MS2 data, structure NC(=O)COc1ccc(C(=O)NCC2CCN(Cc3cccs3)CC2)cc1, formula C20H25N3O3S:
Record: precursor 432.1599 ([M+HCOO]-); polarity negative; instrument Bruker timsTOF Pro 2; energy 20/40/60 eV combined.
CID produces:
"92.0505","5" C6H6N-
"93.0340","6" C6H5O-
"148.0509","3"
"231.1107","7"
"231.1160","4"
"328.1478","57" C18H22N3OS-
"329.1355","48" C18H21N2O2S-
"386.1555","100" C20H24N3O3S-
